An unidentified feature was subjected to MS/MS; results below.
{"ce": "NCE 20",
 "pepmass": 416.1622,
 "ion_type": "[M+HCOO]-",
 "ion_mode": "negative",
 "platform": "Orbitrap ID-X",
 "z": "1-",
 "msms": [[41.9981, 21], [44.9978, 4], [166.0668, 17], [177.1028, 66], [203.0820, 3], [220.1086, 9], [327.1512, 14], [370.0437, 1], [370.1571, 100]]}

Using [M+HCOO]-, the arithmetic 416.1622 - 44.9982 gives 371.1640 Da for M.
37 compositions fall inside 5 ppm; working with C20H22FN3O3 (-1.4 ppm; RDBE 11).
Observed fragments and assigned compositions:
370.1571 C20H21FN3O3-, loss of formic acid from the adduct (CH2O2)
327.1512 C19H20FN2O2-, loss of C2H3NO3
220.1086 C11H14N3O2-, loss of C10H9FO3
203.0820 C11H11N2O2-, loss of C10H12FNO3
177.1028 C10H13N2O-, loss of C11H10FNO4
41.9981 CNO-, loss of C20H23FN2O4; cyanate
Fragment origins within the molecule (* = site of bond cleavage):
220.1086 *NC(=O)Nc1cc(C)c(NC(C)=O)c(C)c1
203.0820 *C(=O)Nc1cc(C)c(NC(C)=O)c(C)c1
177.1028 *Nc1cc(C)c(NC(C)=O)c(C)c1
The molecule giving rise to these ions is CC(=O)Nc1c(C)cc(NC(=O)NC2COc3ccc(F)cc3C2)cc1C (C20H22FN3O3).
